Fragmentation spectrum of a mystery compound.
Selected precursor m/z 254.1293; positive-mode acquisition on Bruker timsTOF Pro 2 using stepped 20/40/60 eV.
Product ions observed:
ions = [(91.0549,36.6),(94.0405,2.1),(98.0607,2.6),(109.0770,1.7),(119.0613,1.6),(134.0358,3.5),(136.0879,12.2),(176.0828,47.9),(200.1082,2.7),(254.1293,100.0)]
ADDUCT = [M+H]+
NEUTRAL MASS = 253.1215
FRAGMENTS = 176.0828 C9H10N3O+, 136.0879 C7H10N3+, 134.0358 C6H4N3O+, 91.0549 C7H7+
FORMULA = C15H15N3O
SMILES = N#Cc1nc(Cc2ccccc2)oc1N1CCCC1
NAME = 2-benzyl-5-(pyrrolidin-1-yl)-1,3-oxazole-4-carbonitrile
